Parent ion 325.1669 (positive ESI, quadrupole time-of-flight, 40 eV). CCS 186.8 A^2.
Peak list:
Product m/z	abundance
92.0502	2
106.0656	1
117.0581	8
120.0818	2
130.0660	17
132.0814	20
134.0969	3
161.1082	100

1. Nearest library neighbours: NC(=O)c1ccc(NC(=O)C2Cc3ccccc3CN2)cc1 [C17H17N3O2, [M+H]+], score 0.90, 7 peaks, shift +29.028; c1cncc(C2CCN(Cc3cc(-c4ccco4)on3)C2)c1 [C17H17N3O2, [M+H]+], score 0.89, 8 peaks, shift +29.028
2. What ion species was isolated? [M+H]+
3. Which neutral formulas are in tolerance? C18H20N4O2 (+3.1 ppm), C10H21F5N4O2 (+3.6 ppm), C17H24O6 (+7.2 ppm); 33 CHNOPSFCl formulas within 10 ppm
4. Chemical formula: C18H20N4O2
5. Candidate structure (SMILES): Cc1cc(-c2nnc(CN3CCC(c4cccnc4)C3)o2)c(C)o1
